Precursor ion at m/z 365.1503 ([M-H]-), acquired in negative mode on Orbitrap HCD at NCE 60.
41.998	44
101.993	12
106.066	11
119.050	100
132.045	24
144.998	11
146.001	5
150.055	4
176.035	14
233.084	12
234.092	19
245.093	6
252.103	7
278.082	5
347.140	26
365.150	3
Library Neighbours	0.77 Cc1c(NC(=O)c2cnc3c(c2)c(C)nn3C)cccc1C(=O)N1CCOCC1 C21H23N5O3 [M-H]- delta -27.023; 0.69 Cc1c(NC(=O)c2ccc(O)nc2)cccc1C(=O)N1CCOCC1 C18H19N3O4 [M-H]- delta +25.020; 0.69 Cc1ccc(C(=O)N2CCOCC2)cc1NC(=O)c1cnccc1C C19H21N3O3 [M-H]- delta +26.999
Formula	C21H22N2O4
Fragments	347.140 C21H19N2O3-, 252.103 C16H14NO2-, 234.092 C16H12NO-, 233.084 C16H11NO-, 132.045 C8H6NO-, 119.050 C8H7O-, 106.066 C7H8N-, 41.998 CNO-
Neutral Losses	H2O (water) to 347.140
Groups	amide, benzene ring, morpholine
Smiles	Cc1c(NC(=O)c2ccc3c(c2)CCO3)cccc1C(=O)N1CCOCC1
